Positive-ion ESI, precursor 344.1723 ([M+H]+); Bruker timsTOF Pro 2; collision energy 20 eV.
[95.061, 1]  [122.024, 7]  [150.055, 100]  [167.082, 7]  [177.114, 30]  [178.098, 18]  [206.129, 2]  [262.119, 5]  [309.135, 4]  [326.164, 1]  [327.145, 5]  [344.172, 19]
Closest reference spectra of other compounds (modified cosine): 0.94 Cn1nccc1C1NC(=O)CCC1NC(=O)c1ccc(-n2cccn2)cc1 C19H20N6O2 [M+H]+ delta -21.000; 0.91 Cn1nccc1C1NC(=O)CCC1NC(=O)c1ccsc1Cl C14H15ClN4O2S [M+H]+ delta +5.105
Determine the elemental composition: C17H21N5O3
Fragment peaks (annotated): 327.145 C17H19N4O3+; 309.135 C17H17N4O2+; 262.119 C13H16N3O3+; 178.098 C9H12N3O+; 177.114 C9H13N4+; 167.082 C8H11N2O2+; 150.055 C8H8NO2+; 122.024 C6H4NO2+
RDBE: 10
Functional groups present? amide; lactam; pyridine; pyrazole
Best-matching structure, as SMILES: CCOc1ncccc1C(=O)NC1CCC(=O)NC1c1ccnn1C
